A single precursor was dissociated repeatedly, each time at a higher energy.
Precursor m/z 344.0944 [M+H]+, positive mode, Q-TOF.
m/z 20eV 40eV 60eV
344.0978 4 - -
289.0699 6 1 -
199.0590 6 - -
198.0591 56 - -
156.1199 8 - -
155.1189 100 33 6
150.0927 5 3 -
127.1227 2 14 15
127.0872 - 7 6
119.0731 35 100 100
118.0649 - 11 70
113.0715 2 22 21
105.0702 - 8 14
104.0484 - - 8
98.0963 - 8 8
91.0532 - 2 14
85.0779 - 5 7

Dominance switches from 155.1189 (C8H15N2O+) to 119.0731 (C8H9N+) across the collision energy range.
FORMULA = C15H19Cl2N3O2
SMILES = CCCN(CC(=O)Nc1cc(Cl)ccc1Cl)C1CCNC1=O
NAME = N-(2,5-dichlorophenyl)-2-[(2-oxopyrrolidin-3-yl)(propyl)amino]acetamide
